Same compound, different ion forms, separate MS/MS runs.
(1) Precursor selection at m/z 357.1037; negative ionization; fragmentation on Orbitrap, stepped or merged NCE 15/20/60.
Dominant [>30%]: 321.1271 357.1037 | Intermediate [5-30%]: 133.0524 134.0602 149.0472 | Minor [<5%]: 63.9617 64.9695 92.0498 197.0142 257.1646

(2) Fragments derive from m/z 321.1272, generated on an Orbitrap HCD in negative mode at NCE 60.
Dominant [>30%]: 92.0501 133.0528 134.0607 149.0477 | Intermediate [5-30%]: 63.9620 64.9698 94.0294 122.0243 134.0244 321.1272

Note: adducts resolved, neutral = 322.1343 from 357.1037 as [M+Cl]-, 322.1345 from 321.1272 as [M-H]-.
What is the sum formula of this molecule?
C16H22N2O3S
Peak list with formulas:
from the [M+Cl]- precursor, 321.1271 C16H21N2O3S-, 134.0602 C8H8NO-
Structural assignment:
CC(=O)Nc1ccc(S(=O)(=O)NCC2CC3CCC2C3)cc1
